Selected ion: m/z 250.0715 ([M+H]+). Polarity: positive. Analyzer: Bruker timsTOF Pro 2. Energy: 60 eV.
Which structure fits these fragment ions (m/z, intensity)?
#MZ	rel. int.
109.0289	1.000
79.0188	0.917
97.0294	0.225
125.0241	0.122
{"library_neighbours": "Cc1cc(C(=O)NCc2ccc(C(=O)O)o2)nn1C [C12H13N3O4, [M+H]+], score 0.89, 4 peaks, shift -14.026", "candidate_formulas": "C7H14F3NO3S (-1.7 ppm), C12H11NO5 (+2.0 ppm), C10H13F2NO2S (+2.9 ppm); 16 CHNOPSFCl formulas within 10 ppm", "formula": "C12H11NO5", "precursor_ion": "C12H12NO5+", "fragments": "125.0241 C6H5O3+; 109.0289 C6H5O2+; 97.0294 C5H5O2+; 79.0188 C5H3O+", "groups": "carboxylic acid; amide; furan", "smiles": "Cc1occc1C(=O)NCc1ccc(C(=O)O)o1"}
